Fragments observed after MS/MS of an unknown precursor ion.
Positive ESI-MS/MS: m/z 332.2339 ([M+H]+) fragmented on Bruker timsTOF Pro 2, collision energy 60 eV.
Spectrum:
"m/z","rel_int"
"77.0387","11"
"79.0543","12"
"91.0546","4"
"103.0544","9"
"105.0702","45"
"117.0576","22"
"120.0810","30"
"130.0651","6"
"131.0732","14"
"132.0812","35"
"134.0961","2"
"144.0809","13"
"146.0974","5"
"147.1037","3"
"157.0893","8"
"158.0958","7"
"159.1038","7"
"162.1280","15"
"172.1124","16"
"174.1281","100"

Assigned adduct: [M+H]+. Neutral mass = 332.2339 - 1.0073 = 331.2266 Da.
Tolerance 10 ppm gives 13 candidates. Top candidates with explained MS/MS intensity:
C19H29N3O2 +2.0 ppm, 94%
C12H26FN9O +6.6 ppm, 49%
C14H27F2N7 -9.0 ppm, 49%
Most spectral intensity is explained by C19H29N3O2; it sits at +2.0 ppm with RDBE 7.
Formulas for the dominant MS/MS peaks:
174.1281 C12H16N+, loss of C7H14N2O2
172.1124 C12H14N+, loss of C7H16N2O2
162.1280 C11H16N+, loss of C8H14N2O2
132.0812 C9H10N+, loss of C10H20N2O2
120.0810 C8H10N+, loss of C11H20N2O2
117.0576 C8H7N+, loss of C11H23N2O2
105.0702 C8H9+, loss of C11H21N3O2
Annotated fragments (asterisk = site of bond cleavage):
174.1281 *Cc1ccc(C)cc1N1CCCC1
172.1124 *Cc1ccc(C)cc1N1CCCC1
162.1280 *c1ccc(C)cc1N1CCCC1
120.0810 *NCc1ccc(C)cc1*
Answer: 1-(4-hydroxycyclohexyl)-3-{[4-methyl-2-(pyrrolidin-1-yl)phenyl]methyl}urea; C19H29N3O2; Cc1ccc(CNC(=O)NC2CCC(O)CC2)c(N2CCCC2)c1
